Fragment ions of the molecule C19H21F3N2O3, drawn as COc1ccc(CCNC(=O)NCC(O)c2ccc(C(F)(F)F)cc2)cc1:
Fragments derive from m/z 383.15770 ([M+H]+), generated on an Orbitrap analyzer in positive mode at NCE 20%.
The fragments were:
188.06815 [100] "C9H9F3N+"
206.07889 [32] "C9H11F3NO+"
365.14691 [29] "C19H20F3N2O2+"
135.08034 [13] "C9H11O+"
152.10692 [3] "C9H14NO+"
383.15845 [2] "C19H22F3N2O3+"
178.08632 [2] "C10H12NO2+"
